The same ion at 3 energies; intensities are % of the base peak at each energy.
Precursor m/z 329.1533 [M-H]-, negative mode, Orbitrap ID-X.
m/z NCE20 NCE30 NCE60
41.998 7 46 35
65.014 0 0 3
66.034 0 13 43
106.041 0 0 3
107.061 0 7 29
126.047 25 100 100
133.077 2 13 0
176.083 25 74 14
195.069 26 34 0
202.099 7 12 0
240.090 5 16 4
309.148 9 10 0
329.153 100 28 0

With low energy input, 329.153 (C16H18FN6O-) is the prominent product ion; with high energy input, 126.047 (C5H5FN3-) is.
For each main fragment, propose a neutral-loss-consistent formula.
202.099 C11H12N3O-, 195.069 C8H8FN4O-, 176.083 C9H10N3O-, 133.077 C8H9N2-, 126.047 C5H5FN3-, 107.061 C6H7N2-, 66.034 C4H4N-, 41.998 CNO-
Empirical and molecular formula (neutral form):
C16H19FN6O
Best-matching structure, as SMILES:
Cc1ncnc(N2CCN(C(=O)c3cc(C4CC4)[nH]n3)CC2)c1F
